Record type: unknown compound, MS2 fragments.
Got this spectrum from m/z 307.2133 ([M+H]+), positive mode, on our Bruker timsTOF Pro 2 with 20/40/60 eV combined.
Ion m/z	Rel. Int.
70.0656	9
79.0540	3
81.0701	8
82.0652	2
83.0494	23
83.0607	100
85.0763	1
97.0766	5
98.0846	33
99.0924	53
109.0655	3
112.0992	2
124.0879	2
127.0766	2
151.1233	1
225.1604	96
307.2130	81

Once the [M+H]+ adduct is accounted for, M = 307.2133 - 1.0073 = 306.2060 Da.
Mass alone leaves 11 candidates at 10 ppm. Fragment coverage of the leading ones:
C9H26N10S -0.8 ppm, 100%
C16H26N4O2 +1.5 ppm, 100%
C13H27FN4O3 -2.3 ppm, 99%
C11H27ClN8 +4.3 ppm, 97%
C9H23FN10O +6.5 ppm, 99%
Fragment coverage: C16H26N4O2 equals C9H26N10S. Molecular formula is C16H26N4O2 (+1.5 ppm, RDBE 6).
Consistent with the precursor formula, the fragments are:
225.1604 C12H21N2O2+, loss of C4H6N2
99.0924 C5H11N2+, loss of C11H16N2O2
98.0846 C5H10N2+, loss of C11H17N2O2
83.0607 C4H7N2+, loss of C12H20N2O2
83.0494 C5H7O+, loss of C11H20N4O
Substructures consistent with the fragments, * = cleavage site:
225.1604 *C1CN(C(=O)CCC2CCOC2)CCN1C
99.0924 *C1CN(*)CCN1C
98.0846 *C1CN(*)CCN1C
83.0607 *c1nccn1C
On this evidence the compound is 1-[4-methyl-3-(1-methyl-1H-imidazol-2-yl)piperazin-1-yl]-3-(oxolan-3-yl)propan-1-one (C16H26N4O2), SMILES CN1CCN(C(=O)CCC2CCOC2)CC1c1nccn1C.
